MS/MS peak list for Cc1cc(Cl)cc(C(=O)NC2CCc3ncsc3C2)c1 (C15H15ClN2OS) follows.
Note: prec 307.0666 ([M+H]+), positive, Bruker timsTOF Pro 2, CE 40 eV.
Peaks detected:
(153.0110 10) = C6H5N2OS+
(138.0380 100) = C7H8NS+
(136.0217 2) = C7H6NS+
(127.0315 3) = C7H8Cl+
(125.0161 4) = C5H5N2S+
(111.0270 36) = C6H7S+
(104.0502 6) = C7H6N+
(94.0657 3)
(77.0389 8) = C6H5+
